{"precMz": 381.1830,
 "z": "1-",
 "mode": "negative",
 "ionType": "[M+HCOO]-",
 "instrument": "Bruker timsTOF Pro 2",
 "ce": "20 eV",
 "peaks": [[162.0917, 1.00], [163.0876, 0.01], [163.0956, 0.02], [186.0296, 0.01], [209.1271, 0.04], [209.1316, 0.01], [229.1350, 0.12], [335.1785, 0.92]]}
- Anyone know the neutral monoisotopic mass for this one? 336.1849
- Precursor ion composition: C19H26FN2O5-
- Formula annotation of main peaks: 335.1785 C18H24FN2O3-; 229.1350 C14H17N2O-; 162.0917 C10H12NO-
- Looking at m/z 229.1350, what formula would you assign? C14H17N2O-
- Losses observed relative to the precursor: CH2O2 (formic acid from the adduct) to 335.1785
- Empirical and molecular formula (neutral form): C18H25FN2O3
- Note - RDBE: 7
- What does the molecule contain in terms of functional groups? urea, benzene ring
- Any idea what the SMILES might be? CC1CN(C(=O)NCC2(CF)CCOCC2)Cc2ccccc2O1
